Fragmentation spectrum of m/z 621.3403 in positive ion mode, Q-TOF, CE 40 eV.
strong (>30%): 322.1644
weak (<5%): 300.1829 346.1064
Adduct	[2M+Na]+
Formula	C16H21N5O
Fragments	322.1644 C16H21N5NaO+
